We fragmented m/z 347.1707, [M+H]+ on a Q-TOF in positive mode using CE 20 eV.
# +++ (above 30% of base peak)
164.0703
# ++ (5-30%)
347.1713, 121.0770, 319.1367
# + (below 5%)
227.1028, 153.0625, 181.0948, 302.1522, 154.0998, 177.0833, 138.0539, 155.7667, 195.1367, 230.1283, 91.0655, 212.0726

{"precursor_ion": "C17H23N4O4+", "fragments": "302.1522 C16H20N3O3+; 164.0703 C9H10NO2+; 121.0770 C7H9N2+", "neutral_losses": "CH3NO (formamide (or NH3 + CO)) to 302.1522", "formula": "C17H22N4O4", "groups": "amide; imide; urea; pyridine", "smiles": "CCOc1nc(C)ccc1C(=O)NCC1CCCC12NC(=O)NC2=O", "name": "N-({2,4-dioxo-1,3-diazaspiro[4.4]nonan-6-yl}methyl)-2-ethoxy-6-methylpyridine-3-carboxamide"}
